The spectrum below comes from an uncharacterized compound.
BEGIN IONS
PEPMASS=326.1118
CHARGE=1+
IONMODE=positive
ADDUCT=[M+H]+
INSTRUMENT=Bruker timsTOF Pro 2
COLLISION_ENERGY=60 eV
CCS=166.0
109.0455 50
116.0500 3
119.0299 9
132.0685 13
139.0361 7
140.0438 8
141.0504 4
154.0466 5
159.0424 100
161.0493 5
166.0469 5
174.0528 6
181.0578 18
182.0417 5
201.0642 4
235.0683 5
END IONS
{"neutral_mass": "325.1038", "precursor_ion": "C15H15F3N3O2+", "fragments": "235.0683 C12H9F2N2O+; 201.0642 C9H8F3N2+; 159.0424 C8H6F3+; 141.0504 C8H7F2+; 132.0685 C8H8N2+", "formula": "C15H14F3N3O2", "rdbe": "9", "groups": "amide; benzene ring; trifluoromethyl", "smiles": "CC(=O)N1CC(c2nc(Cc3cccc(C(F)(F)F)c3)no2)C1"}
